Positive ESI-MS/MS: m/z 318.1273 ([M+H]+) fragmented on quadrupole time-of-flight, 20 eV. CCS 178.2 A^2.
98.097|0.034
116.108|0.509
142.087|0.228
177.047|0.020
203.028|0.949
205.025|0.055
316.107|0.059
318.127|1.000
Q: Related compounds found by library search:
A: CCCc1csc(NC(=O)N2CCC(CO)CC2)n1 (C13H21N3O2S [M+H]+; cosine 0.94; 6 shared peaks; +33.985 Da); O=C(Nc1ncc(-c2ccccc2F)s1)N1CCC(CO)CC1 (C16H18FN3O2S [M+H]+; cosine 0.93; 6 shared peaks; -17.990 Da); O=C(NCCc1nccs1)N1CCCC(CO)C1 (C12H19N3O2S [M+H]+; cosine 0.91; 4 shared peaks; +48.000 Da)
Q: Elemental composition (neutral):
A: C16H19N3O2S
Q: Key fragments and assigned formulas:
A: 203.028 C10H7N2OS+, 142.087 C7H12NO2+, 116.108 C6H14NO+, 98.097 C6H12N+
Q: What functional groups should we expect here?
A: alcohol; urea; benzene ring; piperidine
Q: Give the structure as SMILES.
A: O=C(Nc1csnc1-c1ccccc1)N1CCC(CO)CC1
